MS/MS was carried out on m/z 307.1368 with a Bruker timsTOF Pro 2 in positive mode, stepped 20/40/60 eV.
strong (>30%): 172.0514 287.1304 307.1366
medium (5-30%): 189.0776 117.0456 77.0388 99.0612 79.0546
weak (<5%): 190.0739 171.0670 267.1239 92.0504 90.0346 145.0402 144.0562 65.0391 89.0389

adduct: [M+H]+
neutral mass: 306.1292
precursor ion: C15H17F2N4O+
fragments: 287.1304 C15H16FN4O+; 189.0776 C9H9N4O+; 172.0514 C9H6N3O+; 171.0670 C9H7N4+; 99.0612 C6H8F+; 79.0546 C6H7+; 77.0388 C6H5+
neutral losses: FH (hydrogen fluoride) to 287.1304
diagnostic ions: 77.0388 = phenyl
formula: C15H16F2N4O
rdbe: 9
groups: amide; benzene ring
smiles: O=C(NC1CCC(F)(F)CC1)c1ncn(-c2ccccc2)n1
